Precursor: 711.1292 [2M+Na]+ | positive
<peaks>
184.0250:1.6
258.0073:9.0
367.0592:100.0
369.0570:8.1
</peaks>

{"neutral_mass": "344.0692", "formula": "C14H12N6O3S", "instrument": "Bruker timsTOF Pro 2", "collision_energy": "stepped 20/40/60 eV", "ccs": "239.7"}
